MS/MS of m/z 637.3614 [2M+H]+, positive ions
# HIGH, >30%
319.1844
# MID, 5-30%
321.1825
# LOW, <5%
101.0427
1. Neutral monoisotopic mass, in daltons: 318.1766
2. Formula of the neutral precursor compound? C18H26N2OS
3. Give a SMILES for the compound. O=C(c1ccc(CNC2CCCSC2)cc1)N1CCCCC1
4. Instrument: Bruker timsTOF Pro 2
5. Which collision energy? 20 eV
6. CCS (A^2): 253.5
